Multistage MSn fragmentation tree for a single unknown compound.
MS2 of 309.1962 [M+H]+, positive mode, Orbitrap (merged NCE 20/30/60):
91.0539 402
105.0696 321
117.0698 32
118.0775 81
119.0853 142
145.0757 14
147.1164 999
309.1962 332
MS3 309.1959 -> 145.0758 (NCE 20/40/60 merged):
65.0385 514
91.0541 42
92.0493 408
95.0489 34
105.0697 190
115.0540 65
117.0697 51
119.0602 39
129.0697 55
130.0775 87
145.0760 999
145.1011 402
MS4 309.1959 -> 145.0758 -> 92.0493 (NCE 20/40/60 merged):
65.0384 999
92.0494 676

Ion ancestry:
C20H25N2O+ -(C11H16O)-> C9H9N2+ -(C3H3N)-> C6H6N+
MolecularFormula: C20H24N2O
Best-matching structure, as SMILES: c1cccc2nc(C(C)O)n(Cc3ccc(C(C)CC)cc3)c12
